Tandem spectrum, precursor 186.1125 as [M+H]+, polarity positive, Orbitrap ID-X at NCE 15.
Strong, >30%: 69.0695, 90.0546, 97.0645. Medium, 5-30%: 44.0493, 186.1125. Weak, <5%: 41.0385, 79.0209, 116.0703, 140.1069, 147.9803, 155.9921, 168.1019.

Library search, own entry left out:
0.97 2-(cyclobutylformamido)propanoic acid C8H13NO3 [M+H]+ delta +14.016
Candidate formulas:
C9H15NO3 (+0.2 ppm)
Identify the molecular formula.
C9H15NO3
Annotate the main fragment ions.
97.0645 C6H9O+; 90.0546 C3H8NO2+; 69.0695 C5H9+; 44.0493 C2H6N+
Structural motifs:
carboxylic acid; amide
Proposed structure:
CC(NC(=O)C1CCCC1)C(=O)O
